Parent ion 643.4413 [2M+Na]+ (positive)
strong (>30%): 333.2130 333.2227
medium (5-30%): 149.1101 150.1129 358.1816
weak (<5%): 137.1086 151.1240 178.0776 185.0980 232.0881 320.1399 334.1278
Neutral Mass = 310.2256
Formula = C17H30N2O3
Fragments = 151.1240 C9H15N2+; 149.1101 C9H13N2+; 137.1086 C8H13N2+
Smiles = CC1CN(C(=O)CCC2CCCCO2)CC1N1CCOCC1
Instrument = Bruker timsTOF Pro 2
Collision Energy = 60 eV
Ccs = 257.9
